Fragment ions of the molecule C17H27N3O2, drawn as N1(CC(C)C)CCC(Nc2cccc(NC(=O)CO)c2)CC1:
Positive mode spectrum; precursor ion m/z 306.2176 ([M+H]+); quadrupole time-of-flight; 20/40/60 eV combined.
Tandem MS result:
84.081 17 C5H10N+
86.096 6 C5H12N+
98.097 4 C6H12N+
110.096 2 C7H12N+
125.120 2 C8H15N+
140.144 100 C9H18N+
306.218 56 C17H28N3O2+
Collision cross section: 172.8
